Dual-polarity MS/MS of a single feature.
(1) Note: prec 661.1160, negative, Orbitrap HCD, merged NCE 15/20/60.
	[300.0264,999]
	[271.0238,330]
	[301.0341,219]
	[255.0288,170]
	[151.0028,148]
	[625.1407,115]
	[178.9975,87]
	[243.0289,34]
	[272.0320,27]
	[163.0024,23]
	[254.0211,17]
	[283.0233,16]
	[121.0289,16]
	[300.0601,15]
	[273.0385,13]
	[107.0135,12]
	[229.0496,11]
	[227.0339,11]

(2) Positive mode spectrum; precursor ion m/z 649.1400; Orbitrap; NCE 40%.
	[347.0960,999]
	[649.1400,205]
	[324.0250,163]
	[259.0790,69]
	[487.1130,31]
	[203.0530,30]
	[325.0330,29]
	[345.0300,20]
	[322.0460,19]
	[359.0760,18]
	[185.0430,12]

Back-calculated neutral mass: 626.1466 from 661.1160 as [M+Cl]-; 626.1508 from 649.1400 as [M+Na]+.
Chemical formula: C27H30O17. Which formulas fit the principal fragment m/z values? from the [M+Cl]- precursor, 271.0238 C14H7O6-, 151.0028 C7H3O4-. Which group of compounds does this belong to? Phenylpropanoids and polyketides > Flavonoids. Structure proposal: O=c1c(OC2OC(COC3OC(CO)C(O)C(O)C3O)C(O)C(O)C2O)c(-c2ccc(O)c(O)c2)oc2cc(O)cc(O)c12. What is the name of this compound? Quercetin 3-gentiobioside.
